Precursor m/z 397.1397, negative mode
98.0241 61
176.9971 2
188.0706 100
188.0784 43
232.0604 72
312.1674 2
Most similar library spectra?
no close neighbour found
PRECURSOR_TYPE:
[M-H]-
Anyone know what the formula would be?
C21H22N2O6
Which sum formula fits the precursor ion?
C21H21N2O6-
Exercise: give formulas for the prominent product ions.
232.0604 C12H10NO4-, 188.0706 C11H10NO2-, 98.0241 C4H4NO2-
Structure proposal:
COc1ccc(N2CC(C(=O)NCc3cccc(C(=O)O)c3)CC2=O)cc1OC
Instrument:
Bruker timsTOF Pro 2
Energy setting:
40 eV
CCS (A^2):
214.6
